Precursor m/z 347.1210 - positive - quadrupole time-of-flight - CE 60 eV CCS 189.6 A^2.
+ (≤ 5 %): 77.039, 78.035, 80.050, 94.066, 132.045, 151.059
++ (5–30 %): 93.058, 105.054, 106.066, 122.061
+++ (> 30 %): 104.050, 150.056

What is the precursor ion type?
[M+H]+
What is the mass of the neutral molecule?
346.1129
Ion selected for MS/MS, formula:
C18H17F2N2O3+
Product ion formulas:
150.056 C8H8NO2+, 94.066 C6H8N+
Give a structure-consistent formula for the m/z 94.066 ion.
C6H8N+
What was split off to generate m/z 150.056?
C10H9F2NO
Anyone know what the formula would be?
C18H16F2N2O3
Number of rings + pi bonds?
11
Which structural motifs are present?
carboxylic acid; amide; benzene ring; pyridine; aryl fluoride
What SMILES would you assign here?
O=C(O)C(Cc1ccncc1)NC(=O)C1CC1c1ccc(F)c(F)c1
Give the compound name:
2-{[2-(3,4-difluorophenyl)cyclopropyl]formamido}-3-(pyridin-4-yl)propanoic acid
